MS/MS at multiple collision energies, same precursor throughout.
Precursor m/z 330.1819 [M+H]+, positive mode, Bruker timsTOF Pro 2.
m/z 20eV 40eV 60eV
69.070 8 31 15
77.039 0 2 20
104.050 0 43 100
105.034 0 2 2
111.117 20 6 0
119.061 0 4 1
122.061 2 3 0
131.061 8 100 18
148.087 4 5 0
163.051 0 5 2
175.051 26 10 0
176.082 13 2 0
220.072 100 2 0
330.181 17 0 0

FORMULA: C18H23N3O3
SMILES: CC1CCCC(NC(=O)COc2nnc(-c3ccccc3)o2)C1C
NAME: N-(2,3-dimethylcyclohexyl)-2-[(5-phenyl-1,3,4-oxadiazol-2-yl)oxy]acetamide
